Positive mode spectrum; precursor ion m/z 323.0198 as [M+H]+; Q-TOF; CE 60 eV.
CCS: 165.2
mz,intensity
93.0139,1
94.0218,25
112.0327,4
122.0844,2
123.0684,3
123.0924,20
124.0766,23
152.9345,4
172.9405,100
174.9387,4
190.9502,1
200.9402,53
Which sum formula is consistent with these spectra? C14H12BrFN2O. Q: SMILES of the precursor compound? Cc1cc(NC(=O)c2cc(F)ccc2Br)cc(C)n1.
